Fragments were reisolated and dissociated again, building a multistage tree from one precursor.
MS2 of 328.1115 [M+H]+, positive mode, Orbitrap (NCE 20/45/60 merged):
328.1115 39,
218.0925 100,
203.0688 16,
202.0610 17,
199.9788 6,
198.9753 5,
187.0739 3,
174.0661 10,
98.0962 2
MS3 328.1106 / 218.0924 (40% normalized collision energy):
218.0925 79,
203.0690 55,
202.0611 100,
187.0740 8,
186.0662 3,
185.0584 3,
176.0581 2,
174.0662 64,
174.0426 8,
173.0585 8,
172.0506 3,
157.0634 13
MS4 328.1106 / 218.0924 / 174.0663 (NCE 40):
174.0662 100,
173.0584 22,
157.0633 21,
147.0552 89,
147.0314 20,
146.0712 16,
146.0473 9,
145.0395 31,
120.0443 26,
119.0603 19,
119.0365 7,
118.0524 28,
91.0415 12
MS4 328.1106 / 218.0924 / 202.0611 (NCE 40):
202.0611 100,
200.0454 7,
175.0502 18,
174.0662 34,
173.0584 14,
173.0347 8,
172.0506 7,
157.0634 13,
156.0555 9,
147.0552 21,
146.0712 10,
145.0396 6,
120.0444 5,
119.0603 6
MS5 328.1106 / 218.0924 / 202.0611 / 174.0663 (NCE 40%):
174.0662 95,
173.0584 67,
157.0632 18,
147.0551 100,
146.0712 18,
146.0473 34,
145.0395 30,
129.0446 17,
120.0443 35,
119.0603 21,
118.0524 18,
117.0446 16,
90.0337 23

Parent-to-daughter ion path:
C17H18N3O2S+, minus C6H6S gives C11H12N3O2+, minus C2H4O gives C9H8N3O+
C17H18N3O2S+, minus C6H6S gives C11H12N3O2+, minus CH4 gives C10H8N3O2+, minus CO gives C9H8N3O+
Formula: C17H17N3O2S
Smiles: COc1cc2ncnc(N3CCc4sccc4C3)c2cc1OC
